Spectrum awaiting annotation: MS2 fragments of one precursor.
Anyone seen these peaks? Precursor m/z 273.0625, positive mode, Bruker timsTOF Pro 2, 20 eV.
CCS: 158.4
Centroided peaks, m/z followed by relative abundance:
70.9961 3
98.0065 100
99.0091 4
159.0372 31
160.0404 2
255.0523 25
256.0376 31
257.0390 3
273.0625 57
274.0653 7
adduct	[M+H]+
neutral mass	272.0543
precursor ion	C10H11F2N4OS+
formula	C10H10F2N4OS
rdbe	7
smiles	O=C(NCc1cscn1)c1ccn(CC(F)F)n1
